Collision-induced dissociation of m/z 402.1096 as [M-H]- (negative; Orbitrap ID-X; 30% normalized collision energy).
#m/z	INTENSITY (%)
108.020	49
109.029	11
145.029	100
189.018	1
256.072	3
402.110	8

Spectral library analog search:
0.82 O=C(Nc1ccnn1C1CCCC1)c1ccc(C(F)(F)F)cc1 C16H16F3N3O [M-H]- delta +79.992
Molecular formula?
C22H17N3O5
SMILES:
n1(CC2COc3ccccc3O2)cc(NC(=O)c2cc(=O)c3ccccc3o2)cn1
